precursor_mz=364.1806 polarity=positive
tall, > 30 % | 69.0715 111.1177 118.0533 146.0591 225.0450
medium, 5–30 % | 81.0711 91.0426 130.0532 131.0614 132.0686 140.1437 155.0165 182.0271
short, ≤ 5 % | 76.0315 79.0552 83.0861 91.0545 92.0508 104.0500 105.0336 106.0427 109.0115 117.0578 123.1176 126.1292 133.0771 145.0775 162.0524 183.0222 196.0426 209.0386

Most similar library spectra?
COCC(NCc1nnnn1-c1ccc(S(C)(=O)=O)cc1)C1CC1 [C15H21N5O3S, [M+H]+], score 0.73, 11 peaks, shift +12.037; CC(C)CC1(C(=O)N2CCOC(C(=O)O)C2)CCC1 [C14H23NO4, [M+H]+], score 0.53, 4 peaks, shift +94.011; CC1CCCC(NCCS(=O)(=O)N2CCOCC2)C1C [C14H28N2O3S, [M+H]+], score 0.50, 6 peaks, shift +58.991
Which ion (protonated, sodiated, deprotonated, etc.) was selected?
[M+H]+
Suggest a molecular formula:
C17H25N5O2S
Assigned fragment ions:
155.0165 C7H7O2S+; 140.1437 C9H18N+; 111.1177 C8H15+; 83.0861 C6H11+; 81.0711 C6H9+; 69.0715 C5H9+
2D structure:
CC1(C)CCCCC1NCc1nnnn1-c1ccc(S(C)(=O)=O)cc1
Instrument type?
Bruker timsTOF Pro 2
Collision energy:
60 eV
Collision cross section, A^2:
199.6
